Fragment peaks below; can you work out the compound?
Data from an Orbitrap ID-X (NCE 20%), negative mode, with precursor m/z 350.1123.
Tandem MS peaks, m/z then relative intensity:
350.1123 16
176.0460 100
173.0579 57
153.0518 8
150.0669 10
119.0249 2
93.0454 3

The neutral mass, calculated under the [M-H]- assumption, is 350.1123 + 1.0073 = 351.1196 Da.
Accurate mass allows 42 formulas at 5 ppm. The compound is C17H16F3N3O2 (+0.3 ppm, 10 rings plus double bonds).
How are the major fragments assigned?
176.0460 C8H6N3O2-, loss of C9H9F3
173.0579 C9H8F3-, loss of C8H7N3O2
153.0518 C9H7F2-, loss of C8H8FN3O2
150.0669 C7H8N3O-, loss of C10H7F3O
93.0454 C5H5N2-, loss of C12H10F3NO2
Cleaved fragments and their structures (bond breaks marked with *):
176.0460 *C(=O)Nc1ccc(C(=O)NC)cn1
173.0579 *C(C)c1ccc(C(F)(F)F)cc1
150.0669 *Nc1ccc(C(=O)NC)cn1
93.0454 *Nc1ccc(*)cn1
Compound: c1cc(C(C)C(=O)Nc2ccc(C(=O)NC)cn2)ccc1C(F)(F)F; Formula: C17H16F3N3O2
